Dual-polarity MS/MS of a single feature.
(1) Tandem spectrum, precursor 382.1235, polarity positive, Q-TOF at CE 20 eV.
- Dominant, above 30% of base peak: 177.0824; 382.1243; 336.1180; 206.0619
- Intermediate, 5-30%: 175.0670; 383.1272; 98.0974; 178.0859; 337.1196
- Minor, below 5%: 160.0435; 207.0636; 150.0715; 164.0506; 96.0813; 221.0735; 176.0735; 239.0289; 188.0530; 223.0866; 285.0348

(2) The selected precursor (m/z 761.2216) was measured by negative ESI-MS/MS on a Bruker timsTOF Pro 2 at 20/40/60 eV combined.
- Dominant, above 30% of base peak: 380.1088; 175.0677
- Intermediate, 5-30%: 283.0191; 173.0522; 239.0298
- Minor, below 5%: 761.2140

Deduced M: 381.1162 from 382.1235 as [M+H]+; 381.1144 from 761.2216 as [2M-H]-.
Assigned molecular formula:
C17H20FN3O4S
Assign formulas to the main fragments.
from the [M+H]+ precursor, 336.1180 C16H19FN3O2S+; 206.0619 C11H9FNO2+; 177.0824 C10H10FN2+; 175.0670 C10H8FN2+; 98.0974 C6H12N+
Which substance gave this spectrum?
2-({2-azabicyclo[2.2.1]heptane-2-sulfonyl}amino)-3-(6-fluoro-1H-indol-3-yl)propanoic acid
Q: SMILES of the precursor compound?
O=C(O)C(Cc1c[nH]c2cc(F)ccc12)NS(=O)(=O)N1CC2CCC1C2
